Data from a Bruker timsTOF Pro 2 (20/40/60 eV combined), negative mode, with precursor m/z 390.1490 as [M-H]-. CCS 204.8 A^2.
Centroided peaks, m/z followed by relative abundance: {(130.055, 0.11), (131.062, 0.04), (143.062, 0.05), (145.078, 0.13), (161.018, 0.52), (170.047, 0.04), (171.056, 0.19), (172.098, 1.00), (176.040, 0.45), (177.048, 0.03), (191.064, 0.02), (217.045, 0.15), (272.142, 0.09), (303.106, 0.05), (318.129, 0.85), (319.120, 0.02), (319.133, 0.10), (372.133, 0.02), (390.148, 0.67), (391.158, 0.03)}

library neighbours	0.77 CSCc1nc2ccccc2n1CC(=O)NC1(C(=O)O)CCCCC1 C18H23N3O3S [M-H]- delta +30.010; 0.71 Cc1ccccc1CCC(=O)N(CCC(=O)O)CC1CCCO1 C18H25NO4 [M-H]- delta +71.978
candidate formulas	C19H25N3O4S (-0.8 ppm), C13H24F3N3O7 (-0.9 ppm), C17H30NO5PS (-5.0 ppm), C17H22FN7OS (-7.1 ppm), C17H28ClFN3O2P (-7.4 ppm); 104 CHNOPSFCl formulas within 10 ppm
formula	C19H25N3O4S
fragments	318.129 C16H20N3O2S-; 217.045 C11H9N2OS-; 172.098 C8H14NO3-; 171.056 C10H7N2O-; 161.018 C8H5N2S-; 145.078 C9H9N2-; 143.062 C9H7N2-; 130.055 C8H6N2-
smiles	S(C)Cc1nc2ccccc2n1CC(=O)N(CCC(=O)O)C1CCOCC1
